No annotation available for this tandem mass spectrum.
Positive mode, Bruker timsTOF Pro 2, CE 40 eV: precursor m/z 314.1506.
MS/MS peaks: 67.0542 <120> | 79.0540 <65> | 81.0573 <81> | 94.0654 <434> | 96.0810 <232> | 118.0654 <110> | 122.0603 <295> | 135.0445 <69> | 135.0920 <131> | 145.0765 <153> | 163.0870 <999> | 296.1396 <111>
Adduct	[M+H]+
Formula	C17H19N3O3
Smiles	Cc1ncc(C(=O)Nc2cc(C(=O)O)ccc2C)c(C(C)C)n1
